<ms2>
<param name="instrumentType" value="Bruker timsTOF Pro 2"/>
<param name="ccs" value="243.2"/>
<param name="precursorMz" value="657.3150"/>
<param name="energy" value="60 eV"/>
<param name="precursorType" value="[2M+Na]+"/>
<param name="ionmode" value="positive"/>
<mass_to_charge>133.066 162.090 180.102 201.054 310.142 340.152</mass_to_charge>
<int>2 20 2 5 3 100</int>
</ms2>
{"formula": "C18H23NO4", "fragments": "340.152 C18H23NNaO4+; 201.054 C12H9O3+; 162.090 C10H12NO+", "groups": "carboxylic acid; amide; benzene ring; piperidine", "smiles": "O=C(O)CCC1CCCCN1C(=O)C1OCCc2ccccc21"}
